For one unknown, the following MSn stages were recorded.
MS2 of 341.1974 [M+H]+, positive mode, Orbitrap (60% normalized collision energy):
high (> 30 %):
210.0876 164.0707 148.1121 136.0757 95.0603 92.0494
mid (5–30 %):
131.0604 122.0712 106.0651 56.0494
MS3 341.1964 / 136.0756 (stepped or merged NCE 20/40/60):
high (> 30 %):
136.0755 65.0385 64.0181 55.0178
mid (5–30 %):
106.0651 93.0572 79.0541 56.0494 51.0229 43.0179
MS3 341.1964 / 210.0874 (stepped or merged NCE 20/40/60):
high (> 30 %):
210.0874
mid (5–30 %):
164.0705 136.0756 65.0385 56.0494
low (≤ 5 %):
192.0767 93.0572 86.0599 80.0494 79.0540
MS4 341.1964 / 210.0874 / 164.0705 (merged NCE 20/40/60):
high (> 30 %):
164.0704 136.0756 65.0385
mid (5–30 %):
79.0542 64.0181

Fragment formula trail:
C19H25N4O2+, minus C11H15N3O gives C8H10NO+
Formula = C19H24N4O2
Smiles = c1cc(C(=O)Nc2ccc(CCCC)cc2)nnc1N1CCOCC1
